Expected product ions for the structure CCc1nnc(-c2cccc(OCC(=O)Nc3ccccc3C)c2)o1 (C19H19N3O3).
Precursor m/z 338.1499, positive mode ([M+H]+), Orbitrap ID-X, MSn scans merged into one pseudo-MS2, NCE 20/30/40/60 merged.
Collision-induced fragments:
65.0385 27 C5H5+
106.0647 21 C7H8N+
120.0806 79 C8H10N+
121.0282 42
175.0865 26 C10H11N2O+
191.0813 65 C10H11N2O2+
203.0815 21 C11H11N2O2+
338.1494 100 C19H20N3O3+
